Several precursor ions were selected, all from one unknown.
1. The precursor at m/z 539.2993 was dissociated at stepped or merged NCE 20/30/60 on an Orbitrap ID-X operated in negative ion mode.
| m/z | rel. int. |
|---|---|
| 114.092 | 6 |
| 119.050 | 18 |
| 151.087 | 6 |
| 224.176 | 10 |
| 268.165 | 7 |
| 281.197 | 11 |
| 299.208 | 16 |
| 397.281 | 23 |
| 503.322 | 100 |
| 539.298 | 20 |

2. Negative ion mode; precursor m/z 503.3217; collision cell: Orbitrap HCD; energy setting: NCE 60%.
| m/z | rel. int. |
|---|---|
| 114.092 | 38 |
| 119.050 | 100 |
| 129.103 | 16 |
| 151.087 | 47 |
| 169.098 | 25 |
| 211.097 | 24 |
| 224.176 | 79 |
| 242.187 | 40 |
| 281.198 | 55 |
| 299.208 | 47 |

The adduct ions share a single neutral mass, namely 504.3299 from 539.2993 as [M+Cl]-, 504.3290 from 503.3217 as [M-H]-.
- Which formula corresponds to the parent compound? C27H44N4O5
- Label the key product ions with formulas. from the [M-H]- precursor, 299.208 C14H27N4O3-, 281.198 C14H25N4O2-, 224.176 C12H22N3O-, 151.087 C8H11N2O-, 119.050 C8H7O-
- Proposed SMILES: CCCCCC(=O)NC(Cc1ccc(O)cc1)C(=O)NC(C(=O)NCCCCCC(N)=O)C(C)CC
- Compound: dihexa
